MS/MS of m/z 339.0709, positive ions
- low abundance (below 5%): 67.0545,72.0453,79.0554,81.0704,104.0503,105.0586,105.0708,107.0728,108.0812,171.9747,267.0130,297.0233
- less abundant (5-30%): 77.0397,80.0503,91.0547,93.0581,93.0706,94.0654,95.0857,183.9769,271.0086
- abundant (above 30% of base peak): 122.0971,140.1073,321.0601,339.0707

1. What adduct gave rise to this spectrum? [M+H]+
2. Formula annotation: C15H19BrN2O2
3. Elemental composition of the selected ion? C15H20BrN2O2+
4. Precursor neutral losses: H2O (water) to 321.0601
5. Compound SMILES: O=C(CN1CC(O)CC1C1CC1)Nc1ccc(Br)cc1
6. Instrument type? Bruker timsTOF Pro 2
7. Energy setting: 20/40/60 eV combined
8. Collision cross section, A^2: 174.1
